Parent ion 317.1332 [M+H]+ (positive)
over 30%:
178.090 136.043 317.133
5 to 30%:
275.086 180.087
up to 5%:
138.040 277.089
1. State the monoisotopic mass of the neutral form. 316.1257
2. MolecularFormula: C14H21FN2O3S
3. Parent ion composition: C14H22FN2O3S+
4. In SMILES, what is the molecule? CC(C)N(CCS(C)(=O)=O)CC(=O)Nc1ccc(F)cc1
5. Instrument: Bruker timsTOF Pro 2
6. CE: 20 eV
7. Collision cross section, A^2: 171.6
